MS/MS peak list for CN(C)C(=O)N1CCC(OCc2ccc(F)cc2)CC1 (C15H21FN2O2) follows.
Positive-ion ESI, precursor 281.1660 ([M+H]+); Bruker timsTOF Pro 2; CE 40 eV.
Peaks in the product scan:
72.045	18
83.030	6
84.081	2
109.045	100
110.060	3
Collision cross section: 162.0
